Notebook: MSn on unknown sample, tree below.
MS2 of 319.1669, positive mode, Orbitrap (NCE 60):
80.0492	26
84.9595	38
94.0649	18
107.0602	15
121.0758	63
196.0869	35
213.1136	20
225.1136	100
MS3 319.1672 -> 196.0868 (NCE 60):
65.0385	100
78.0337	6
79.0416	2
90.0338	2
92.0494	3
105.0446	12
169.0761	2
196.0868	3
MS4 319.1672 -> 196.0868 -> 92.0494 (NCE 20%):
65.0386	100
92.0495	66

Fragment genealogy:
C18H19N6+ -(C6H9N3)-> C12H10N3+ -(C6H4N2)-> C6H6N+
Which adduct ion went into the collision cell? [M+H]+
Elemental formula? C18H18N6
Any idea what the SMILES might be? c1cncc(-c2nc3c(c(N4CCc5cn[nH]c5C4)n2)CCC3)c1
